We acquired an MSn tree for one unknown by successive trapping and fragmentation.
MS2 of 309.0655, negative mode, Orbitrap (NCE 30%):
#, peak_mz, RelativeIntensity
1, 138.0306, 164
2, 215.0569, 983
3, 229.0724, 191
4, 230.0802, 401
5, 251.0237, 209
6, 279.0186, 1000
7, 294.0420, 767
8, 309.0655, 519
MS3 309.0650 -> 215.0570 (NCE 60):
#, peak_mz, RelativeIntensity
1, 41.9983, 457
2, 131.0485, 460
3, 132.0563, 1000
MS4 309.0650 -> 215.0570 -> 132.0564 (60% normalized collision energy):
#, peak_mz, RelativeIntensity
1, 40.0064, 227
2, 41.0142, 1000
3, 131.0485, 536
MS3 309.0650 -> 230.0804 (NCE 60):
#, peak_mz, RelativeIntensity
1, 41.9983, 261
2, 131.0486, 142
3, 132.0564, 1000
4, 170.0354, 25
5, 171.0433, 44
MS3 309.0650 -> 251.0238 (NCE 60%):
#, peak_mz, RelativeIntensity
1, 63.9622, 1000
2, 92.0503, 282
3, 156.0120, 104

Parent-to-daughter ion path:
C12H13N4O4S- -(C3H6O)-> C9H7N4O3S-
- Precursor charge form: [M-H]-
- Which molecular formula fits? C12H14N4O4S
- Predicted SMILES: n1cnc(OC)c(OC)c1NS(=O)(=O)c1ccc(N)cc1
- Proposed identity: Sulfadoxine
